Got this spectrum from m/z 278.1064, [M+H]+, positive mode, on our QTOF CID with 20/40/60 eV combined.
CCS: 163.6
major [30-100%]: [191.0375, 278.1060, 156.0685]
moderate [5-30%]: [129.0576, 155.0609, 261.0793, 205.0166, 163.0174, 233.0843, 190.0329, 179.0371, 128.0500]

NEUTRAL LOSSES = H3N (ammonia) to 261.0793; CH3NO (formamide (or NH3 + CO)) to 233.0843
FORMULA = C14H16ClN3O
SMILES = c12cc(Cl)ccc1c(NCC(C)(C)C(N)=O)ccn2
